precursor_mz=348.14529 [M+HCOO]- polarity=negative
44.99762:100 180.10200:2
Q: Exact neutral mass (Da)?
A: 303.1471
Q: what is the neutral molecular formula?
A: C17H21NO4
Q: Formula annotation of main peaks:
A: 44.99762 CHO2-
Q: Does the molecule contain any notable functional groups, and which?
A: amide; alcohol; benzene ring
Q: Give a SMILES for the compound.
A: C1=CCC(C(=O)NCC(C)(O)c2ccc3c(c2)OCO3)CC1
Q: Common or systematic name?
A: N-(2-(benzo[d][1,3]dioxol-5-yl)-2-hydroxypropyl)cyclohex-3-enecarboxamide
Q: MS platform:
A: Orbitrap ID-X
Q: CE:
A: NCE 60
